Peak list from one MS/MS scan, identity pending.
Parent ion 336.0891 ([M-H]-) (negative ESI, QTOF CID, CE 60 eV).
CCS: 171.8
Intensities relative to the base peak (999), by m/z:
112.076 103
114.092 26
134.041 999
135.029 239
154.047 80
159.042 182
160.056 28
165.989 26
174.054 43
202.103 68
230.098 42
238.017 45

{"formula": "C14H18F3NO3S", "smiles": "C1(CO)CCC(NS(=O)(=O)c2ccc(C(F)(F)F)c(C)c2)C1"}
